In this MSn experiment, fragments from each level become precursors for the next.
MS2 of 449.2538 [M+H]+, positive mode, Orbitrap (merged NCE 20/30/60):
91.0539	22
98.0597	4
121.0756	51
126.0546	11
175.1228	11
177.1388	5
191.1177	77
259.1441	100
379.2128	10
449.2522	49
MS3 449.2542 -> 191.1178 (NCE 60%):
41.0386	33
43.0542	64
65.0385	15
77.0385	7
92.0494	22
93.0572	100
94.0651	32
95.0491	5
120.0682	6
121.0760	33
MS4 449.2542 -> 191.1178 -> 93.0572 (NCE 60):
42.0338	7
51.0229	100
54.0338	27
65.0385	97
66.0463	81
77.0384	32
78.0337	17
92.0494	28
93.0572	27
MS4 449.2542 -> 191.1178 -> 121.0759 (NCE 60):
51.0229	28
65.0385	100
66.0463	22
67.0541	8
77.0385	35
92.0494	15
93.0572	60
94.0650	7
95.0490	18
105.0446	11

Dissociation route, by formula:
C26H33N4O3+ -(C15H18N2O2)-> C11H15N2O+ -(C5H8NO)-> C6H7N+
C26H33N4O3+ -(C15H18N2O2)-> C11H15N2O+ -(C4H6O)-> C7H9N2+
1. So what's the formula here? C26H32N4O3
2. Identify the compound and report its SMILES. Cc1cccc(N2CCN(C(=O)C3CC(=O)N(c4cccc(NC(=O)C(C)C)c4)C3)CC2)c1
3. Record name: 2-METHYL-N-(3-{4-[4-(3-METHYLPHENYL)PIPERAZINE-1-CARBONYL]-2-OXOPYRROLIDIN-1-YL}PHENYL)PROPANAMIDE
